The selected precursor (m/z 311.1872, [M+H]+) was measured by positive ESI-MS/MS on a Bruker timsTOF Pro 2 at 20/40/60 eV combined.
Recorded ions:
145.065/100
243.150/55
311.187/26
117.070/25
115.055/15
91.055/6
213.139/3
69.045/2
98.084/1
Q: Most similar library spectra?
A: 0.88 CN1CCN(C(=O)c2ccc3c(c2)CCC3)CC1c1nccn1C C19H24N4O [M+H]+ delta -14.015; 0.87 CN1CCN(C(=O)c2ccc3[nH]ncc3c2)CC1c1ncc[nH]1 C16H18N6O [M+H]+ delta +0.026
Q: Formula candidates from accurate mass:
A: C18H22N4O (+1.8 ppm), C12H24F2N4O3 (-5.6 ppm), C14H28ClFN2O2 (-7.8 ppm); 24 CHNOPSFCl formulas within 10 ppm
Q: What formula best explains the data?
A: C18H22N4O
Q: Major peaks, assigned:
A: 243.150 C15H19N2O+; 145.065 C10H9O+; 117.070 C9H9+
Q: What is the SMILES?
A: CN1CCN(C(=O)c2ccc3c(c2)CCC3)CC1c1ncc[nH]1
